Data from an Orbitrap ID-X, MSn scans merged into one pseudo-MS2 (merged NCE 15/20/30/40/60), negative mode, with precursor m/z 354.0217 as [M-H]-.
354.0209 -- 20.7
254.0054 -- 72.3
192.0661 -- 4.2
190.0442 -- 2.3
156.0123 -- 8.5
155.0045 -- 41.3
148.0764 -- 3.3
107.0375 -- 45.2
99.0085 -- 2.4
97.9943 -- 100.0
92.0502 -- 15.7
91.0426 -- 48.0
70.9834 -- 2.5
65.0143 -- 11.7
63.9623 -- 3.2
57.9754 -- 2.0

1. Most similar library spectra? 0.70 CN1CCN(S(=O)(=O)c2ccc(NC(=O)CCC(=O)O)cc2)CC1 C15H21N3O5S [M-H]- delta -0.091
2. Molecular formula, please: C13H13N3O5S2
3. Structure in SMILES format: O=C(O)CCC(=O)Nc1ccc(S(=O)(=O)Nc2nccs2)cc1
4. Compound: succinylsulfathiazole
